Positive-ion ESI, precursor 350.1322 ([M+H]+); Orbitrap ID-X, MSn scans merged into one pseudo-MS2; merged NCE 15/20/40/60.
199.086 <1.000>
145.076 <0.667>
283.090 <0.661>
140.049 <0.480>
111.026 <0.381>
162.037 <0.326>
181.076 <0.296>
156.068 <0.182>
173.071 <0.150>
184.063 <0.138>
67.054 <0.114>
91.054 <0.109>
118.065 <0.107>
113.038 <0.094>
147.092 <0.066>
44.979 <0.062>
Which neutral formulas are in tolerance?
C20H19N3OS (+0.1 ppm), C12H15N9O4 (+0.6 ppm), C9H19ClF3N7O2 (+2.4 ppm), C12H23F3NO5P (-4.8 ppm); 37 CHNOPSFCl formulas within 5 ppm
Suggest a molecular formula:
C20H19N3OS
double_bond_equivalents:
13
Structure, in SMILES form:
Cn1ccc2cc(NC(=O)CC(c3ccsc3)n3cccc3)ccc21
